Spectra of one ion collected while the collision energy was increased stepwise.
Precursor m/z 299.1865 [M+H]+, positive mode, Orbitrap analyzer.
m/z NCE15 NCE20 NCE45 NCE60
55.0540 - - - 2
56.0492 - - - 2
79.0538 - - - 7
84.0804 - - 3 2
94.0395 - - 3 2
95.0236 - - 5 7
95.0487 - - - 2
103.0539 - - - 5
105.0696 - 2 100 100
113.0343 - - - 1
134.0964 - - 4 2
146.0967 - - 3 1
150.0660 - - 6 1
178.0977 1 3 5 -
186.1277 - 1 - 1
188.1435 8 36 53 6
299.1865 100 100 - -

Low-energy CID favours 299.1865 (C17H23N4O+), whereas high-energy CID favours 105.0696 (C8H9+).
- What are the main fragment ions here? 188.1435 C13H18N+, 105.0696 C8H9+
- Formula: C17H22N4O
- Report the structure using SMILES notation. O=C(NC1CCN(CCc2ccccc2)CC1)c1ccn[nH]1
